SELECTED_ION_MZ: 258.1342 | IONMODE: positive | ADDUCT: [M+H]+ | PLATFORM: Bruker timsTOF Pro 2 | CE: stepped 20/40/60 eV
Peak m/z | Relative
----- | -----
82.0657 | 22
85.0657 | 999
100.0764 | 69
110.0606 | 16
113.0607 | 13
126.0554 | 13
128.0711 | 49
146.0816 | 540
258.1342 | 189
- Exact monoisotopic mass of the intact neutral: 257.1263
- Possible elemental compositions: C13H23NS2 (-1.0 ppm), C12H19NO5 (+2.3 ppm), C10H21F2NO2S (+3.2 ppm), C10H16FN5O2 (-7.3 ppm), C11H20N3O2P (-9.3 ppm); 11 CHNOPSFCl formulas within 10 ppm
- Give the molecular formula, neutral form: C12H19NO5
- Proposed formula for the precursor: C12H20NO5+
- Deduced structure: CC1(C(=O)N2CCCC(O)(C(=O)O)C2)CCCO1
- Compound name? 3-hydroxy-1-(2-methyloxolane-2-carbonyl)piperidine-3-carboxylic acid
